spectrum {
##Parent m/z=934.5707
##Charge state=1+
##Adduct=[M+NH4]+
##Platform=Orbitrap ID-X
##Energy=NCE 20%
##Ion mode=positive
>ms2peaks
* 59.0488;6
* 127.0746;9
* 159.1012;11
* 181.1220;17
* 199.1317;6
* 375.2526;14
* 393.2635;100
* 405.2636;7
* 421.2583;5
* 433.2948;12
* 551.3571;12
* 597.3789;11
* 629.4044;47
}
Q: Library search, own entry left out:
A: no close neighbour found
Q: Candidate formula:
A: C47H80O17
Q: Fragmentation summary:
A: 551.3571 C31H51O8+; 421.2583 C24H37O6+; 405.2636 C24H37O5+; 393.2635 C23H37O5+; 159.1012 C8H15O3+; 127.0746 C7H11O2+; 59.0488 C3H7O+
Q: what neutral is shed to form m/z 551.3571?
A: C16H33NO9
Q: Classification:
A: Organooxygen compounds
Q: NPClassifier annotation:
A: Polyketides > Polyethers
Q: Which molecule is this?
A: Maduramicin
Q: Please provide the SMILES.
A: COC1CC(OC2CC(C3OC(C)(O)C(C)CC3C)OC2C2(C)CCC(C3(C)CCC4(CC(O)C(C)C(C(C)C5OC(O)(CC(=O)O)C(C)C(OC)C5OC)O4)O3)O2)OC(C)C1OC
